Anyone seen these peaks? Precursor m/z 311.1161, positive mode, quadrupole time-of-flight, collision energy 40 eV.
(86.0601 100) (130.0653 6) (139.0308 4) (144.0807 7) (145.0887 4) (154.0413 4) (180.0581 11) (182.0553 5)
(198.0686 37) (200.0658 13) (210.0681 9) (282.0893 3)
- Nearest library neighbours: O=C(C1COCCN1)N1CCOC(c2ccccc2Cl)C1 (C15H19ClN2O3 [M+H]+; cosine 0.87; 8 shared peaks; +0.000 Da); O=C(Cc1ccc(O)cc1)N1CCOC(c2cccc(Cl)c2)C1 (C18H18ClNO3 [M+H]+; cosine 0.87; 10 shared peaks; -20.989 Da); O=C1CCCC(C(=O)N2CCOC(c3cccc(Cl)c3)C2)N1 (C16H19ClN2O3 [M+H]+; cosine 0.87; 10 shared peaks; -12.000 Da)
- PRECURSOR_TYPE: [M+H]+
- What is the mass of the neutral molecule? 310.1084
- Candidate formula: C15H19ClN2O3
- Structural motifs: amide; secondary amine; benzene ring; morpholine; aryl chloride
- Report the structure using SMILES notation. N1CCOC(C(=O)N2CCOC(c3ccccc3Cl)C2)C1
